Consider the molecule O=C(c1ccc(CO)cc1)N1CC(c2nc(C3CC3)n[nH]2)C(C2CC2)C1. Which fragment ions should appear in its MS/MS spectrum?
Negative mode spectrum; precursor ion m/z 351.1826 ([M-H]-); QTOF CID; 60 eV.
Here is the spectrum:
mass: [121.0634, 188.1191, 172.0892, 187.0987, 122.0720, 147.0786, 217.1479, 171.0792, 107.0479, 134.0705, 175.0542]
y: [100, 54, 47, 20, 20, 13, 10, 8, 8, 5, 3]
ann: [null, "C11H14N3-", "C10H10N3-", "C10H11N4-", "C6H8N3-", null, "C12H17N4-", null, null, "C7H8N3-", null]
